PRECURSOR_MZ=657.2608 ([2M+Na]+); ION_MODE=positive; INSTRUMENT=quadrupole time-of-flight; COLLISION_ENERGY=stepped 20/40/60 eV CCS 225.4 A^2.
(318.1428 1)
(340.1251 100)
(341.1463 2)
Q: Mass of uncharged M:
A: 317.1351
Q: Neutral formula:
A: C14H18F3N3O2
